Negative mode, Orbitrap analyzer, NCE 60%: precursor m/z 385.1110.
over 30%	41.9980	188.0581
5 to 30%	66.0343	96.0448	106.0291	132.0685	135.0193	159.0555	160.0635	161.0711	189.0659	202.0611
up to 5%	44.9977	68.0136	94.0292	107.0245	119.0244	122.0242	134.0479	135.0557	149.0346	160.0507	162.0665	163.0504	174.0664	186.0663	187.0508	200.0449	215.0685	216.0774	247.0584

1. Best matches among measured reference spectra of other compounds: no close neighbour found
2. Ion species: [M-H]-
3. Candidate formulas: C19H16F2N4O3 (-2.0 ppm), C17H16ClFN8 (+3.2 ppm), C14H19F5N4OS (-4.4 ppm); 76 CHNOPSFCl formulas within 5 ppm
4. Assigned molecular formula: C19H16F2N4O3
5. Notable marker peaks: 41.9980 = cyanate
6. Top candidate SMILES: O=C(Cn1cc(-c2nc(C3CC3)no2)ccc1=O)NCc1ccc(F)cc1F
